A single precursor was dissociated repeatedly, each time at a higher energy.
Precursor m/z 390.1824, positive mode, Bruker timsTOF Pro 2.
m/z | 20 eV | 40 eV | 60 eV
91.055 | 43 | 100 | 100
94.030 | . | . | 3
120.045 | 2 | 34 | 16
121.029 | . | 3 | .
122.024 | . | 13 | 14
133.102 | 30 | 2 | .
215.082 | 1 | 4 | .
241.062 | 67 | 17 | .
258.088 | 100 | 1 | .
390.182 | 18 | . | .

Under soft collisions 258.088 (C13H12N3O3+) leads; under hard collisions 91.055 (C7H7+) leads.
{"adduct": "[M+H]+", "fragments": "258.088 C13H12N3O3+; 241.062 C13H9N2O3+; 133.102 C10H13+; 122.024 C6H4NO2+; 120.045 C7H6NO+; 91.055 C7H7+", "formula": "C23H23N3O3", "name": "6-oxo-N-{4-[(1-phenylbutyl)carbamoyl]phenyl}-1,6-dihydropyridine-3-carboxamide", "smiles": "CCCC(NC(=O)c1ccc(NC(=O)c2ccc(=O)[nH]c2)cc1)c1ccccc1"}
